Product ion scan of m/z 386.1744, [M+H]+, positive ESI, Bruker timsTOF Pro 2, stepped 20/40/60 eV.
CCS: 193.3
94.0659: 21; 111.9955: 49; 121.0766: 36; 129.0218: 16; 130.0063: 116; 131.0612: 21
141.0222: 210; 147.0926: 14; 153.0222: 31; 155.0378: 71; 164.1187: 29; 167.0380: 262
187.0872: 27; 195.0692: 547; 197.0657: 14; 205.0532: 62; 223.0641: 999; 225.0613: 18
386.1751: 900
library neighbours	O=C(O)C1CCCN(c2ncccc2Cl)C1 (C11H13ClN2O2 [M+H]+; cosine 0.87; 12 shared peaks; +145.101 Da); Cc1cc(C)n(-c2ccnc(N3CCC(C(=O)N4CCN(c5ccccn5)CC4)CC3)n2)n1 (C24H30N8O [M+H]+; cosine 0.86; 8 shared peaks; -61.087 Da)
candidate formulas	C20H24ClN5O (+0.5 ppm), C10H27N9O3S2 (-1.8 ppm), C14H29Cl2N5O3 (+6.2 ppm); 81 CHNOPSFCl formulas within 10 ppm
formula	C20H24ClN5O
fragments	223.0641 C11H12ClN2O+; 205.0532 C11H10ClN2+; 195.0692 C10H12ClN2+; 167.0380 C8H8ClN2+; 155.0378 C7H8ClN2+; 141.0222 C6H6ClN2+; 121.0766 C7H9N2+; 111.9955 C5H3ClN+
smiles	n1cccc(Cl)c1N1CCCC(C(=O)N2CCN(c3ccccn3)CC2)C1
name	1-[1-(3-chloropyridin-2-yl)piperidine-3-carbonyl]-4-(pyridin-2-yl)piperazine
